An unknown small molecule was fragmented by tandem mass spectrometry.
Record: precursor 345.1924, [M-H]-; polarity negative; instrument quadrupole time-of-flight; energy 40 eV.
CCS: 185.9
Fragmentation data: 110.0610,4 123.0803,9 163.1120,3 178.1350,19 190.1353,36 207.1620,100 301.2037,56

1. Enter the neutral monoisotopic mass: 346.2005
2. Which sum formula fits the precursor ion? C18H25N4O3-
3. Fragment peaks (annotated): 301.2037 C17H25N4O-; 207.1620 C11H19N4-; 190.1353 C11H16N3-; 178.1350 C10H16N3-; 110.0610 C6H8NO-
4. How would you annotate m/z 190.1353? C11H16N3-
5. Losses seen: CO2 (carbon dioxide) to 301.2037
6. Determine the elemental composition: C18H26N4O3
7. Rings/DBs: 8
8. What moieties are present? carboxylic acid, amide, piperidine
9. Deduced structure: [nH]1nc(CC2CCN(C(=O)C3(C(=O)O)CC=CC3)CC2)nc1C(C)C
